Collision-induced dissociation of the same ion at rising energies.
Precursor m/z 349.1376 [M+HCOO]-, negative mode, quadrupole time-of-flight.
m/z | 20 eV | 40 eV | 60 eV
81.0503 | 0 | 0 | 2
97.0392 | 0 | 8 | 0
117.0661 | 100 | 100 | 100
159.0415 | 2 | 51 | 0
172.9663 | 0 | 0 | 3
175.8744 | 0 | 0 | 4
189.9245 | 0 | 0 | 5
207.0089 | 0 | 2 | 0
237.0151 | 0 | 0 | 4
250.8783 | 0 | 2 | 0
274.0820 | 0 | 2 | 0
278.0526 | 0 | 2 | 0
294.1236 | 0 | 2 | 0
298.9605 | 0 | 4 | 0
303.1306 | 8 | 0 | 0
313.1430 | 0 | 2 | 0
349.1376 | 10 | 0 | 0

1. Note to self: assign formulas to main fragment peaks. 117.0661 C4H9N2O2-
2. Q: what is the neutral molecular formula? C14H19F3N2O2
3. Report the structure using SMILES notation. CC(CO)NC(=O)NC(C)Cc1ccccc1C(F)(F)F
